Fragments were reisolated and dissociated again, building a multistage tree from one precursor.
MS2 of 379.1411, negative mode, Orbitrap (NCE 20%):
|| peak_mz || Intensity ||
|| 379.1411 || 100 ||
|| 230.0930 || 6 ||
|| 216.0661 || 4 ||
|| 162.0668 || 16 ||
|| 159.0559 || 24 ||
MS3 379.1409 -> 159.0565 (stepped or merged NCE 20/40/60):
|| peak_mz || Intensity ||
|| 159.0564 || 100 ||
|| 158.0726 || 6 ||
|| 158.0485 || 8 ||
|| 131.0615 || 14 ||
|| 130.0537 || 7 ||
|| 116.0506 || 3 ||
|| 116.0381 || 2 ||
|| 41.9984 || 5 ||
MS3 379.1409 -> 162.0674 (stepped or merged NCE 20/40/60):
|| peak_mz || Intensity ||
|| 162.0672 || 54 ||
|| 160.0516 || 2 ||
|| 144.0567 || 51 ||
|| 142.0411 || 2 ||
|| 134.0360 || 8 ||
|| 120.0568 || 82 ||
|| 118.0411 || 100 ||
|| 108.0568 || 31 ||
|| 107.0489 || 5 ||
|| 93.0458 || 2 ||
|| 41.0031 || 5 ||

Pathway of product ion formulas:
C20H19N4O4- -(C11H12N2O3)-> C9H7N2O-
C20H19N4O4- -(C12H11NO3)-> C8H8N3O-
How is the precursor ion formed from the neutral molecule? [M-H]-
Neutral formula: C20H20N4O4
Structure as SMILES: COc1ccccc1N1CC(C(=O)N2CCC(=O)Nc3ccncc32)CC1=O
Molecule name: 1-(2-methoxyphenyl)-4-{2-oxo-1H,2H,3H,4H,5H-pyrido[3,4-b][1,4]diazepine-5-carbonyl}pyrrolidin-2-one
